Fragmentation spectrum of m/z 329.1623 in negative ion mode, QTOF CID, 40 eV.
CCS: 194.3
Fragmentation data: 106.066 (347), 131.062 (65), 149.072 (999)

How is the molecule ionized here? [M-H]-
Possible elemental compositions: C16H30Cl2F2 (+1.0 ppm), C17H22N4O3 (+1.2 ppm), C13H26F3N2O2P (+3.6 ppm), C16H26O7 (+5.2 ppm), C15H29F3S2 (+10.0 ppm); 41 CHNOPSFCl formulas within 10 ppm
Based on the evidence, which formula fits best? C17H22N4O3
Assign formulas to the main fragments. 149.072 C8H9N2O-; 131.062 C8H7N2-; 106.066 C7H8N-
Best-matching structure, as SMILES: c1(C(N)=O)ccc(NC(=O)CCCc2nc(CCC)no2)cc1C
